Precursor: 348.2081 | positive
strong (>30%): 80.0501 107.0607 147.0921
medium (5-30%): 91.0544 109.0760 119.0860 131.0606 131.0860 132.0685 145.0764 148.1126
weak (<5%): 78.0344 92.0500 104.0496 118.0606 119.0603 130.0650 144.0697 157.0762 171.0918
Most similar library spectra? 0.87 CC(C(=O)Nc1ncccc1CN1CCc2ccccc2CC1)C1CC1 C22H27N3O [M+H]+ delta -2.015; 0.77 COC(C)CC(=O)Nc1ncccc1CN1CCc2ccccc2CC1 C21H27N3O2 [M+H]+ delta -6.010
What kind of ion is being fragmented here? [M+H]+
Possible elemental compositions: C14H29F4N3S (-2.9 ppm), C22H25N3O (+3.1 ppm), C16H27F2N3O3 (-3.5 ppm), C17H25F4N3 (+6.8 ppm), C11H27F2N5O5 (+8.1 ppm); 27 CHNOPSFCl formulas within 10 ppm
Molecular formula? C22H25N3O
Formula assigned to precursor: C22H26N3O+
Which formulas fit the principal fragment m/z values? 148.1126 C10H14N+, 147.0921 C9H11N2+, 145.0764 C9H9N2+, 132.0685 C8H8N2+, 131.0606 C8H7N2+, 119.0860 C9H11+, 107.0607 C6H7N2+, 80.0501 C5H6N+
Proposed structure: C#CCCCC(=O)Nc1ncccc1CN1CCc2ccccc2CC1
Instrument: Bruker timsTOF Pro 2
Collision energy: 60 eV
Collision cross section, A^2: 185.6
